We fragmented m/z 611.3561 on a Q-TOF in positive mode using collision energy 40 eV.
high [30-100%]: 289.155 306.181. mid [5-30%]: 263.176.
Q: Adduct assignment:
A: [2M+H]+
Q: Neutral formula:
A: C16H23N3O3
Q: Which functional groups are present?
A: amide; urea; benzene ring
Q: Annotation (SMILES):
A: CCc1ccccc1OCC(=O)N1CCCN(C(N)=O)CC1
